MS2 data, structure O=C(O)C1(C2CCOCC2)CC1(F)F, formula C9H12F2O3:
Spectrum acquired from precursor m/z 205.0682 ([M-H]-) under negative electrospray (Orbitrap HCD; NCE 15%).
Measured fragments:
Intense [over 30%]: 205.0676 [C9H11F2O3-]
Moderate [5 to 30%]: 121.0654 [C8H9O-] 141.0716 [C8H10FO-] 91.0548 [C7H7-]
